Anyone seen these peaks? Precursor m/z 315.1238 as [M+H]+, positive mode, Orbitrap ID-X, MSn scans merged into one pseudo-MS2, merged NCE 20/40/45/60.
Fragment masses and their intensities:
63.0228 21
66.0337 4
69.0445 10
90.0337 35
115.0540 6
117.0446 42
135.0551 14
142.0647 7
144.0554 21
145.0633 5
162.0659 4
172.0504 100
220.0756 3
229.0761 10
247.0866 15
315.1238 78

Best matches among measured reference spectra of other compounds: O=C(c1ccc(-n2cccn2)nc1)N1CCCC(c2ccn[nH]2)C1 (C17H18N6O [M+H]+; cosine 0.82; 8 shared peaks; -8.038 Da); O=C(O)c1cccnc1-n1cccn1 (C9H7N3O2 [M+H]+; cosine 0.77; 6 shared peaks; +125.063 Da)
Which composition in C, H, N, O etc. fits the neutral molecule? C19H14N4O
Precursor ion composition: C19H15N4O+
Identify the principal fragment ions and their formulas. 247.0866 C16H11N2O+; 172.0504 C9H6N3O+; 144.0554 C8H6N3+; 90.0337 C6H4N+; 63.0228 C5H3+
What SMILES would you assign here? O=C(Nc1ccc2ccccc2c1)c1ccc(-n2cccn2)nc1
